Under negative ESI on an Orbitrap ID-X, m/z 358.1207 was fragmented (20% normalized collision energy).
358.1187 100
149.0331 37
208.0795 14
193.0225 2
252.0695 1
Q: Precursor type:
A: [M-H]-
Q: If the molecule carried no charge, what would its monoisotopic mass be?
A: 359.1279
Q: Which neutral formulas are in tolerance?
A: C16H20F3N3OS (+0.2 ppm), C14H22F4NO3P (+1.8 ppm), C13H18F5N3O3 (+3.2 ppm), C13H27ClNO6P (+4.2 ppm); 45 CHNOPSFCl formulas within 5 ppm
Q: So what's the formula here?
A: C16H20F3N3OS
Q: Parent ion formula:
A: C16H19F3N3OS-
Q: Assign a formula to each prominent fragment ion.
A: 208.0795 C11H14NOS-, 149.0331 C5H4F3N2-
Q: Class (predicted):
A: Organoheterocyclic compounds > Azoles > Pyrazoles
Q: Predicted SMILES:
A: CC(C)CC(C)c1sccc1NC(=O)c1cn(C)nc1C(F)(F)F
Q: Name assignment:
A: Penthiopyrad
